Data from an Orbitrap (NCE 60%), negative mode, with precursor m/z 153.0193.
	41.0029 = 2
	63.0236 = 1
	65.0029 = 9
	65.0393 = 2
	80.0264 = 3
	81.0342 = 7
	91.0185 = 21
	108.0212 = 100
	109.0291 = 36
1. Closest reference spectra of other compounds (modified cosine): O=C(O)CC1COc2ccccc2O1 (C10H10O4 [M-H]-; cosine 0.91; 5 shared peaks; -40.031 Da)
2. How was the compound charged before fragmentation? [M-H]-
3. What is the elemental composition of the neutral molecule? C7H6O4
4. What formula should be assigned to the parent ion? C7H5O4-
5. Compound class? Benzoic acids and derivatives
6. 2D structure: O=C(O)c1cccc(O)c1O
7. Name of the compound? 2,3-Dihydroxybenzoic acid
